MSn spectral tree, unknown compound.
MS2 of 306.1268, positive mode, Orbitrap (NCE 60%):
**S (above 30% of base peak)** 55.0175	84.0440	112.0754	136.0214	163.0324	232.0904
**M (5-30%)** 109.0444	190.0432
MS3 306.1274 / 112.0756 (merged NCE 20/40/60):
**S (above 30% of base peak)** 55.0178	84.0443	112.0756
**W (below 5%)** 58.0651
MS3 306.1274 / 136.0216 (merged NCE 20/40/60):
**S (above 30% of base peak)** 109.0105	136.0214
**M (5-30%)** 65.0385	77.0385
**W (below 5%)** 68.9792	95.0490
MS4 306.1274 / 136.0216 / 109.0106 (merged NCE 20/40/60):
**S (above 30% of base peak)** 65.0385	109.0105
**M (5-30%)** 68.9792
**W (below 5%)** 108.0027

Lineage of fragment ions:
C15H20N3O2S+, minus C9H10N2OS gives C6H10NO+
C15H20N3O2S+, minus C8H14N2O2 gives C7H6NS+, minus CHN gives C6H5S+
{"adduct": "[M+H]+", "formula": "C15H19N3O2S", "smiles": "COCCCNC(=O)C1CN(c2nc3ccccc3s2)C1"}
